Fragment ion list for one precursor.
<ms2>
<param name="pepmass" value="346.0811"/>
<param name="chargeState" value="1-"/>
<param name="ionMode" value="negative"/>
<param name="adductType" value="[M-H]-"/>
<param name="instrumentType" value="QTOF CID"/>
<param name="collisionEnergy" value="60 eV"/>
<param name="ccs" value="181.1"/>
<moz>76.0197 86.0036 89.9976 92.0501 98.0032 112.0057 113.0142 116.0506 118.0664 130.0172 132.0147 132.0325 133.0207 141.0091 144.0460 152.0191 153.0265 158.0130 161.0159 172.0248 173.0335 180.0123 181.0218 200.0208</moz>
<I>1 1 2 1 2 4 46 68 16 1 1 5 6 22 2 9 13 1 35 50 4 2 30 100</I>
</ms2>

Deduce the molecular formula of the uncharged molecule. C17H12F3N3O2
Which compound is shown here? (1R,2R)-2-(pyridin-3-yl)-N-[2-(trifluoromethyl)-1,3-benzoxazol-4-yl]cyclopropane-1-carboxamide
Identify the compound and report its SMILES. O=C(Nc1cccc2oc(C(F)(F)F)nc12)C1CC1c1cccnc1
